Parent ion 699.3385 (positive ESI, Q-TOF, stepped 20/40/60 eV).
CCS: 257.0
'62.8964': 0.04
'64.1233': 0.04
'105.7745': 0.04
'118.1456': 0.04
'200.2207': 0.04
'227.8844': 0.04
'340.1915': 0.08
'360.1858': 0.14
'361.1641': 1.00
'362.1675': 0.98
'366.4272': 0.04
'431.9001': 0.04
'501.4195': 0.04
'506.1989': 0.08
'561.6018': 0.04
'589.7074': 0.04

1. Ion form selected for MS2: [2M+Na]+
2. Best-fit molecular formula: C19H22N4O2
3. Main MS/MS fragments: 361.1641 C19H22N4NaO2+
4. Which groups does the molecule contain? amide; lactam; benzene ring; imidazole
5. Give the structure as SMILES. O=C(NCc1ccc(N2CCCC2=O)cc1)C1CCn2cncc2C1
